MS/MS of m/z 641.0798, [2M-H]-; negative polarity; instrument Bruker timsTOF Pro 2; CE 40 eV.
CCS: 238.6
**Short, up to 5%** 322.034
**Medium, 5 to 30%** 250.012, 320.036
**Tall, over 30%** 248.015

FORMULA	C12H16ClNO5S
SMILES	COc1cc(C)c(S(=O)(=O)N(C)CCC(=O)O)cc1Cl
